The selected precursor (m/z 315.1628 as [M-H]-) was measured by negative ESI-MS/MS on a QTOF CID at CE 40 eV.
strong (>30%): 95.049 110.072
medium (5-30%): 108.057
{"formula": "C17H21FN4O", "smiles": "Cc1cc(NC(=O)N2CCCC2Cc2ccc(F)cc2)n(C)n1", "name": "N-(1,3-dimethyl-1H-pyrazol-5-yl)-2-[(4-fluorophenyl)methyl]pyrrolidine-1-carboxamide"}
